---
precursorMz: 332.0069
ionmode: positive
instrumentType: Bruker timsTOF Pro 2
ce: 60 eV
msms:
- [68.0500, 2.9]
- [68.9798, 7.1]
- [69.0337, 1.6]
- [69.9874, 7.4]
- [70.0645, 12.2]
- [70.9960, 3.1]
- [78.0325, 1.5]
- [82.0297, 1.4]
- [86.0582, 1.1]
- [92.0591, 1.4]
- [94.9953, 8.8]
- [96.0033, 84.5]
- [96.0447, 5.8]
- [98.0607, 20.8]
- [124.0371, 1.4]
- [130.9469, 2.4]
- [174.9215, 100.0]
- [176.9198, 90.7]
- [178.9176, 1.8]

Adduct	[M+H]+
Formula	C11H14BrN3O2S
Smiles	NC(=O)C1CCN(C(=O)NCc2cc(Br)cs2)C1
